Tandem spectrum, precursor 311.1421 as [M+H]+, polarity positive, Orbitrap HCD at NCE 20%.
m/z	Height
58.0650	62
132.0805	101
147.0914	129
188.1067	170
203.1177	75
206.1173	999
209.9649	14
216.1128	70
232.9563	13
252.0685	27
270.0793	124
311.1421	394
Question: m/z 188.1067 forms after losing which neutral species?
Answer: C3H9NO2S
Question: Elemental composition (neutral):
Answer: C15H22N2O3S
Question: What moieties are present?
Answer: amide, sulfonamide, benzene ring
Question: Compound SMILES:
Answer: N(CCC)S(=O)(=O)c1cc2c(cc1C)CCN2C(=O)CC
Question: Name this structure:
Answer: 5-METHYL-1-PROPANOYL-N-PROPYL-2,3-DIHYDRO-1H-INDOLE-6-SULFONAMIDE
